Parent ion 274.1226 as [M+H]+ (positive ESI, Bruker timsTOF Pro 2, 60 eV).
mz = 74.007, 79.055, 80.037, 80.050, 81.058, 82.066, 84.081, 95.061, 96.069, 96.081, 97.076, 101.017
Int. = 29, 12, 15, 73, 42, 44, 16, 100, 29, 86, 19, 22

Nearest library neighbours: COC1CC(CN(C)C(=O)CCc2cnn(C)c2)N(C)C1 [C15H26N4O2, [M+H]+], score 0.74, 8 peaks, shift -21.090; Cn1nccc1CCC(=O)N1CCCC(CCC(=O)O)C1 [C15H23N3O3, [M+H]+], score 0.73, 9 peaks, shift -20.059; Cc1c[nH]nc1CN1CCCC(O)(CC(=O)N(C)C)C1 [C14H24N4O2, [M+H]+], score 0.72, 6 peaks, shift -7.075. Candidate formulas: C11H19N3O3S (+2.2 ppm), C12H12FN7 (+5.5 ppm), C13H20ClNO3 (+7.9 ppm); 24 CHNOPSFCl formulas within 10 ppm. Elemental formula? C11H19N3O3S. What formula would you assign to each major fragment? 96.081 C6H10N+, 95.061 C5H7N2+, 82.066 C5H8N+, 81.058 C5H7N+, 80.050 C5H6N+. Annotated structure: Cc1nc(S(=O)(=O)N2CC(C)C(CO)C2)cn1C.
